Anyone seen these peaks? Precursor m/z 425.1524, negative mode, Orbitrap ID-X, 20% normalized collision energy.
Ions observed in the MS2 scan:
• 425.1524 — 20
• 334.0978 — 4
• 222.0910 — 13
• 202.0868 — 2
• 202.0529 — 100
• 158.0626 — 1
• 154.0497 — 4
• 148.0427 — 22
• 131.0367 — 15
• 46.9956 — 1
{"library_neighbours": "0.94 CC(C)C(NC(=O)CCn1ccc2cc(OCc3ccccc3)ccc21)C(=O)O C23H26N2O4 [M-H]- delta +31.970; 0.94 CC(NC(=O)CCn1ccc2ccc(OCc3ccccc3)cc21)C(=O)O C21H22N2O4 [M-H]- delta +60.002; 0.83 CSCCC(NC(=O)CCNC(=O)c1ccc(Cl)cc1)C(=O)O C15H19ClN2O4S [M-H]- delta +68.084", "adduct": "[M-H]-", "neutral_mass": "426.1613", "candidate_formulas": "C25H27ClO4 (-0.3 ppm), C15H31Cl2F3N4S (-0.4 ppm), C18H26F4N2O3S (-0.8 ppm), C23H26N2O4S (-3.9 ppm); 93 CHNOPSFCl formulas within 5 ppm", "formula": "C23H26N2O4S", "groups": "carboxylic acid, amide, thioether, benzene ring, indole", "smiles": "CSCCC(NC(=O)CCn1ccc2ccc(OCc3ccccc3)cc21)C(=O)O"}
